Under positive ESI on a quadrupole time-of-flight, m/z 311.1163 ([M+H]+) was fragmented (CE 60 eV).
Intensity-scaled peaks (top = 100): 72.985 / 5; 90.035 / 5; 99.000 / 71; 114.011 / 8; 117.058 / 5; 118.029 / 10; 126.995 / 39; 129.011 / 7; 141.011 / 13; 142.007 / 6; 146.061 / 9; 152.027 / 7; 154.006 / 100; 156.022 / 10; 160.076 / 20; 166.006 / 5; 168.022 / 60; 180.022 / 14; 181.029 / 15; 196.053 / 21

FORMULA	C15H19ClN2O3
PRECURSOR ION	C15H20ClN2O3+
FRAGMENTS	196.053 C10H11ClNO+, 168.022 C8H7ClNO+, 154.006 C7H5ClNO+, 126.995 C6H4ClO+, 99.000 C5H4Cl+
SMILES	CC1CN(CC(=O)N2CCOCC2)c2cccc(Cl)c2O1
